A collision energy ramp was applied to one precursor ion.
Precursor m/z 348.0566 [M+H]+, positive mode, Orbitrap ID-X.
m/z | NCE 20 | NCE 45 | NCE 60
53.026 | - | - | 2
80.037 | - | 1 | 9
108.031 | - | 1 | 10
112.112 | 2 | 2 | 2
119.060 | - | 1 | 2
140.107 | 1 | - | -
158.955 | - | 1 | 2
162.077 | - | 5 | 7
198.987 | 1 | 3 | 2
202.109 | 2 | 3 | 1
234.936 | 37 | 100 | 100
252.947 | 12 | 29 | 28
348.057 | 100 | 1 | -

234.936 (C5H4IN2O+) becomes the base peak at high energy, while 348.057 (C12H19IN3O+) holds that role at low energy.
Q: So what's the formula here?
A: C12H18IN3O
Q: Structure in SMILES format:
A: CC1CC(C)CN(C(=O)c2nn(C)cc2I)C1
